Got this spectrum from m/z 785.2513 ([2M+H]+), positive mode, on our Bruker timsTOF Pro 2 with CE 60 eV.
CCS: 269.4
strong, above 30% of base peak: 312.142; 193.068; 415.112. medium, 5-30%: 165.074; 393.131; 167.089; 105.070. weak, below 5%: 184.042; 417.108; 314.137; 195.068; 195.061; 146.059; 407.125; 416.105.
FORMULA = C19H24N2O3S2
PRECURSOR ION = C38H49N4O6S4+
SMILES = NS(=O)(=O)Cc1ccc(CNC(=O)c2cc3c(s2)CCCCCC3)cc1
